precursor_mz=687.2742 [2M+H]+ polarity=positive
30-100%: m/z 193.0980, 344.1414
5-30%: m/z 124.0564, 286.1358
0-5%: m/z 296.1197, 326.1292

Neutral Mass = 343.1332
Formula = C18H18FN3O3
Precursor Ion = C36H37F2N6O6+
Smiles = O=C(CO)Nc1cccc(NC2CCN(c3ccccc3F)C2=O)c1
Instrument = Bruker timsTOF Pro 2
Collision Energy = 40 eV
Ccs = 250.3
